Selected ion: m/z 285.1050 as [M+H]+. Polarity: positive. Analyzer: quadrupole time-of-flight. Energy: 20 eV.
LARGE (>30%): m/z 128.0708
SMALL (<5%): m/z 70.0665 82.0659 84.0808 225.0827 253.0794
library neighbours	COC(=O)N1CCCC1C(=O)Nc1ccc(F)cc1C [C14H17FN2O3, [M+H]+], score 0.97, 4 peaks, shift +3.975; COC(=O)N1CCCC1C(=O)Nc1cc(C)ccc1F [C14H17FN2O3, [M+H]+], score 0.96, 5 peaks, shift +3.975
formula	C13H14F2N2O3
smiles	C(=O)(Nc1ccc(F)c(F)c1)C1CCCN1C(=O)OC
name	methyl 2-[(3,4-difluorophenyl)carbamoyl]pyrrolidine-1-carboxylate
